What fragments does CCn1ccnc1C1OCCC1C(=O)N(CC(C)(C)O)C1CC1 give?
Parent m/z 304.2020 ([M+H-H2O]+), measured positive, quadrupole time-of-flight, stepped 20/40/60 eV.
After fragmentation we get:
Mass: 83.062 98.084 122.024 220.108 221.118
int: 138 303 507 1000 237
ann: - [C5H10N2+] - [C11H14N3O2+] -
Collision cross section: 160.8
